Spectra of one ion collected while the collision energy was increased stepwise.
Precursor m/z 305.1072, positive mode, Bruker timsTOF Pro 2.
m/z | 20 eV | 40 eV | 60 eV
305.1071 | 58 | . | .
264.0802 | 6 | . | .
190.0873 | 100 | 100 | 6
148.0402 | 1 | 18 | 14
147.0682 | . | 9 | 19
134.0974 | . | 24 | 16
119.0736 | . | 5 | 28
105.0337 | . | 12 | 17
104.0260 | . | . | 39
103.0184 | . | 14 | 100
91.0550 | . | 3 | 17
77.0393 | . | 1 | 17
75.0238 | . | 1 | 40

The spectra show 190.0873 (C11H12NO2+) as the strongest signal at low energy, with 103.0184 (C7H3O+) taking its place at high energy.
Adduct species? [M+H]+
For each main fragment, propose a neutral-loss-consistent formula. 190.0873 C11H12NO2+, 148.0402 C8H6NO2+, 134.0974 C9H12N+, 119.0736 C8H9N+, 105.0337 C7H5O+, 103.0184 C7H3O+, 91.0550 C7H7+, 77.0393 C6H5+
Molecular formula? C14H16N4O2S
Identify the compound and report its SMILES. Cc1nsc(NC(=O)c2ccc(C(=O)NC(C)C)cc2)n1
